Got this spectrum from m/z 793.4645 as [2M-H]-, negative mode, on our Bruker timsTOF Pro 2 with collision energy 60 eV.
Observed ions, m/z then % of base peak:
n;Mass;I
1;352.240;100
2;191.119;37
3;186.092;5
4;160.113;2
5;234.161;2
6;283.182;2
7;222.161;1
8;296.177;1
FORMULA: C23H31N3O3
GROUPS: carboxylic acid; amide; benzene ring; piperidine; pyrazole
SMILES: Cc1nn(CC(C)C)c(C)c1CC(=O)N1CCC(C(=O)O)(c2ccccc2)CC1
NAME: 1-{2-[3,5-dimethyl-1-(2-methylpropyl)-1H-pyrazol-4-yl]acetyl}-4-phenylpiperidine-4-carboxylic acid
